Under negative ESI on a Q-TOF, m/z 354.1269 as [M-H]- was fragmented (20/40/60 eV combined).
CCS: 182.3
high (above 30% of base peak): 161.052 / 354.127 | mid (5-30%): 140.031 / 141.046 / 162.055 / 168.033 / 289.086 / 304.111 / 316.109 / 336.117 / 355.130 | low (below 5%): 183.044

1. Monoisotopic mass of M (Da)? 355.1332
2. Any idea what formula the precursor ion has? C19H17FN3O3-
3. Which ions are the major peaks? 336.117 C19H15FN3O2-; 168.033 C10H4N2O-; 161.052 C9H6FN2-
4. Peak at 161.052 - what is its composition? C9H6FN2-
5. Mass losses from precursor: H2O (water) to 336.117
6. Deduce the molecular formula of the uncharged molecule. C19H18FN3O3
7. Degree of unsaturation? 12
8. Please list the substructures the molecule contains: amide; alcohol; methoxy; benzene ring; pyrazole; aryl fluoride
9. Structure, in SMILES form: COc1cccc(C(CO)NC(=O)c2c[nH]nc2-c2ccccc2F)c1
